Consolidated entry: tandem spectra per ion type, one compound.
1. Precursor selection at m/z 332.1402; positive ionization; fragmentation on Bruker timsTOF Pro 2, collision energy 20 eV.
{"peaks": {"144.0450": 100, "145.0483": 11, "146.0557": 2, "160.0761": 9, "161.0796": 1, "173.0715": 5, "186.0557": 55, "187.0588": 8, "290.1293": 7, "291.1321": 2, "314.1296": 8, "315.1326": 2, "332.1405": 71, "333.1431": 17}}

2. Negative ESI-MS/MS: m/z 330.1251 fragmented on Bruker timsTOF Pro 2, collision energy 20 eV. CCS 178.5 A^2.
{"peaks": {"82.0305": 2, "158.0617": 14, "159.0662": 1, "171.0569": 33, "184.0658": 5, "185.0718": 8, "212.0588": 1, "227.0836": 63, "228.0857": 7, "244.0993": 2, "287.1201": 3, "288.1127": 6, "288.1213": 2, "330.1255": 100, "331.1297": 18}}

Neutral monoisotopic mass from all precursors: 331.1329 from 332.1402 as [M+H]+; 331.1324 from 330.1251 as [M-H]-.
From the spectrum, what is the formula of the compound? C20H17N3O2
Product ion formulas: from the [M+H]+ precursor, 314.1296 C20H16N3O+; 290.1293 C18H16N3O+; 186.0557 C11H8NO2+; 160.0761 C10H10NO+; 144.0450 C9H6NO+
Write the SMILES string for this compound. Cc1cc2cc(NC(=O)c3c(-c4ccccc4)noc3C)ccc2[nH]1
